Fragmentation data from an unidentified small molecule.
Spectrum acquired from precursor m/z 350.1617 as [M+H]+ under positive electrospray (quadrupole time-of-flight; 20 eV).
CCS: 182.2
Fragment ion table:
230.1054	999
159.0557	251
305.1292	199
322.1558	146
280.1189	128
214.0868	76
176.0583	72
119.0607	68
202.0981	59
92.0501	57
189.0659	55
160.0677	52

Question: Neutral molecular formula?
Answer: C19H19N5O2
Question: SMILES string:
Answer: CCC1CN(C(=O)c2cn(Cc3ccccn3)nn2)c2ccccc2O1
Question: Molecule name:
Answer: 2-ethyl-4-{1-[(pyridin-2-yl)methyl]-1H-1,2,3-triazole-4-carbonyl}-3,4-dihydro-2H-1,4-benzoxazine
